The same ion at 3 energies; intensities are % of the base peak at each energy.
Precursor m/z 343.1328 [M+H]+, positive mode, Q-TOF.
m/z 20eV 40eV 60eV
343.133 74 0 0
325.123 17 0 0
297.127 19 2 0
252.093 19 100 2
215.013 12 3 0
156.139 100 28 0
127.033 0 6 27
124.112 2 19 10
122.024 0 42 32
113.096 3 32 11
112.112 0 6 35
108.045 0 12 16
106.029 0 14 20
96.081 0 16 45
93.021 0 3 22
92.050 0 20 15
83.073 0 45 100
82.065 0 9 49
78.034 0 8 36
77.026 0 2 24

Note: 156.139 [C9H18NO+] is the top peak at low CE, replaced by 83.073 [C5H9N+] once the energy is high.
Neutral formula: C15H22N2O5S. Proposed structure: CCCC1(COC)CCCN1S(=O)(=O)c1ccc(C(=O)O)nc1.
